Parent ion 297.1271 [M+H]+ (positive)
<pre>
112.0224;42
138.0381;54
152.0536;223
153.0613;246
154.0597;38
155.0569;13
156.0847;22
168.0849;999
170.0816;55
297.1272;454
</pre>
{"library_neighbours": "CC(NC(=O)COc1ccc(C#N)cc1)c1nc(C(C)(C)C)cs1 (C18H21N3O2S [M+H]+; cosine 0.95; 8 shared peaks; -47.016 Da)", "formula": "C14H20N2O3S", "fragments": "168.0849 C9H14NS+, 153.0613 C8H11NS+, 152.0536 C8H10NS+, 138.0381 C7H8NS+, 112.0224 C5H6NS+", "groups": "carboxylic acid; amide; thiazole", "smiles": "CC(C)(C)c1csc(CCNC(=O)C2CC2C(=O)O)n1", "name": "2-{[2-(4-tert-butyl-1,3-thiazol-2-yl)ethyl]carbamoyl}cyclopropane-1-carboxylic acid", "instrument": "Bruker timsTOF Pro 2", "collision_energy": "20/40/60 eV combined", "ccs": "172.0"}
